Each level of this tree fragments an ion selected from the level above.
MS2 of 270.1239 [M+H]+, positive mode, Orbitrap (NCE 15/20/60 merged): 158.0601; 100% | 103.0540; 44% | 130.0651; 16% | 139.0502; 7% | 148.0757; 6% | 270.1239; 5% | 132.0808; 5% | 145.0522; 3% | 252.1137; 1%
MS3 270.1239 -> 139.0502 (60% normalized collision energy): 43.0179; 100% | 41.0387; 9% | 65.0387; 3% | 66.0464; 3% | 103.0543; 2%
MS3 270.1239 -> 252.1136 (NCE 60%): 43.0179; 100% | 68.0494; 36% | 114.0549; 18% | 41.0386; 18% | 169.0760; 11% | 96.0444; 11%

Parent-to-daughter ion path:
C15H16N3O2+ -(C9H9N)-> C6H7N2O2+
C15H16N3O2+ -(H2O)-> C15H14N3O+
{"formula": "C15H15N3O2", "smiles": "Cc1ccc2[nH]c(C(=O)NCc3cc(C)on3)cc2c1"}
